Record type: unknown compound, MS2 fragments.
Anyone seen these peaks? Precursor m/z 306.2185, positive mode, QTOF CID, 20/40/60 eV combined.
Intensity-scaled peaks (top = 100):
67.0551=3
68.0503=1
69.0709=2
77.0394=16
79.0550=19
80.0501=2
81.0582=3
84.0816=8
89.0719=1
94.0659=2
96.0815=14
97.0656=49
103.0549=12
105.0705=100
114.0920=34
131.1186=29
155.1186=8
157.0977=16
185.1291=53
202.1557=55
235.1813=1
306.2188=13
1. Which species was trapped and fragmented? [M+H]+
2. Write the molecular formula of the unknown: C17H27N3O2
3. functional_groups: secondary amine; urea; benzene ring
4. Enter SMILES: C1COCCC1(CNC(=O)NCC)NC(C)c1ccccc1
5. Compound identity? 3-ethyl-1-({4-[(1-phenylethyl)amino]oxan-4-yl}methyl)urea
